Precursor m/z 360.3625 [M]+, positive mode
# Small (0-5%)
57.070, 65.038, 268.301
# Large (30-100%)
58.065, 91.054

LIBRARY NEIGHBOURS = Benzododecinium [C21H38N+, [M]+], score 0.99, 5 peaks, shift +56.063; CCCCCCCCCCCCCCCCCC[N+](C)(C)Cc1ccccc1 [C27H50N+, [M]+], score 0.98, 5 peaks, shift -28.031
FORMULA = C25H46N+
FRAGMENTS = 268.301 C18H38N+; 91.054 C7H7+; 58.065 C3H8N+
NEUTRAL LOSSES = C7H8 (toluene) to 268.301
CLASS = Benzene and substituted derivatives / Phenylmethylamines
GROUPS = quaternary ammonium; benzene ring; long alkyl chain
SMILES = CCCCCCCCCCCCCCCC[N+](C)(C)Cc1ccccc1
NAME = Cetalkonium
INSTRUMENT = Orbitrap ID-X
COLLISION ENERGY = 60% (normalized)
